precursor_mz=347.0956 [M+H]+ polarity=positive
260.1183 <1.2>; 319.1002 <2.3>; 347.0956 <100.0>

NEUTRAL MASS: 346.0888
FORMULA: C19H14N4OS
SMILES: Cc1ccccc1-c1cc(C(=O)Nc2nncs2)c2ccccc2n1
INSTRUMENT: Orbitrap ID-X
COLLISION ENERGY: 20% (normalized)
